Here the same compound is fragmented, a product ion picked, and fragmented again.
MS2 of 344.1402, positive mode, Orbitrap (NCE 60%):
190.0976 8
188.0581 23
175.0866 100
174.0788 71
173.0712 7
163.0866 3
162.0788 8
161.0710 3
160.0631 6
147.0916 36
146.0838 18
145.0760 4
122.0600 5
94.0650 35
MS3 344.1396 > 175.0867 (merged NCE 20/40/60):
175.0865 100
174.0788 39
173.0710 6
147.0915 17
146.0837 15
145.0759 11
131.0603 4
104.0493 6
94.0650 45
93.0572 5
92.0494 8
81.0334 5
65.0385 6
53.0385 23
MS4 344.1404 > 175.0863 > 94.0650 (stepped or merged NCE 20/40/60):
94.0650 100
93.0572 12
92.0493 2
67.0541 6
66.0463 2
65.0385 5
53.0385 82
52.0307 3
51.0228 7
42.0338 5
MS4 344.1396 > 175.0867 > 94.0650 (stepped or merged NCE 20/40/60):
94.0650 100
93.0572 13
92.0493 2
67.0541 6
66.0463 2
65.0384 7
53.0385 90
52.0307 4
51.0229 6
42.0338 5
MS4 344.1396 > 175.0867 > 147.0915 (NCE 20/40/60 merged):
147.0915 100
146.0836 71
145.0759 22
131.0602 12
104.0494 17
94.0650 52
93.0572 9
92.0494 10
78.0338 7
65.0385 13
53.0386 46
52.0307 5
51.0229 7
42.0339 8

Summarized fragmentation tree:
C18H19FN3O3+ -(C8H8FNO2)-> C10H11N2O+ -(C4H3NO)-> C6H8N+
C18H19FN3O3+ -(C8H8FNO2)-> C10H11N2O+ -(C4H3NO)-> C6H8N+
C18H19FN3O3+ -(C8H8FNO2)-> C10H11N2O+ -(CO)-> C9H11N2+
{"adduct": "[M+H]+", "formula": "C18H18FN3O3", "smiles": "Cn1cc(-c2ccco2)nc1CCNC(=O)COc1ccc(F)cc1"}
